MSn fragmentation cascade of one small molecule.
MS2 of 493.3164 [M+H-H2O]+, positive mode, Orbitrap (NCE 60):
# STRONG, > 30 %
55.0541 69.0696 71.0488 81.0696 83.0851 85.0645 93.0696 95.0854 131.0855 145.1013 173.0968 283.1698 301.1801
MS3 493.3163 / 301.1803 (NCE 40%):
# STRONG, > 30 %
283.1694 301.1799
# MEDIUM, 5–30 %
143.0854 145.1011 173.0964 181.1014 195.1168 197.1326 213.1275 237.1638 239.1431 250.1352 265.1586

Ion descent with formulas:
C28H45O7+, minus C9H20O4 gives C19H25O3+
Question: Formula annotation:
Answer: C28H46O8
Question: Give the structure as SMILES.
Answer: CC(CC(O)C(C)(O)C1CCC2(O)C3=CC(=O)C4CC(O)C(O)CC4(C)C3CCC12C)C(C)(O)CO
